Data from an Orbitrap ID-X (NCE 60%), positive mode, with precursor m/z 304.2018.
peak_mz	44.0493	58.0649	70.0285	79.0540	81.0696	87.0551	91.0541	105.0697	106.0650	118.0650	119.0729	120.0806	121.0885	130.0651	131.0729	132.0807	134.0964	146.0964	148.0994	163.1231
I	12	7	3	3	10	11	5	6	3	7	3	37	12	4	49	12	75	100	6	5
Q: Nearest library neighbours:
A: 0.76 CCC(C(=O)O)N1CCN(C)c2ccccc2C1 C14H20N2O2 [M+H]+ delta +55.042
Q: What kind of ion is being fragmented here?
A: [M+H]+
Q: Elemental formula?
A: C17H25N3O2
Q: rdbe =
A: 7
Q: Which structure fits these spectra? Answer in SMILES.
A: CN1CCN(C(=O)NC2CCC(O)CC2)Cc2ccccc21
